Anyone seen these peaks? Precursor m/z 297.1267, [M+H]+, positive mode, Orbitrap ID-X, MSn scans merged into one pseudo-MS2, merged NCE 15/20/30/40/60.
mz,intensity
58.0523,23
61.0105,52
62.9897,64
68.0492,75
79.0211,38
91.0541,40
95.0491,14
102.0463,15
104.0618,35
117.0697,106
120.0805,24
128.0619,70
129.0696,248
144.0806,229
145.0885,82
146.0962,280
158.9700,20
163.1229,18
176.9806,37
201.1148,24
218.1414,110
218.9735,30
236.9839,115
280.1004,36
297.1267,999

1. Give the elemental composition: C14H20N2O3S
2. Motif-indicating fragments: 91.0541 = benzyl/tropylium
3. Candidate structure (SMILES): CC(C(=O)N1CC(N)C(c2ccccc2)C1)S(C)(=O)=O
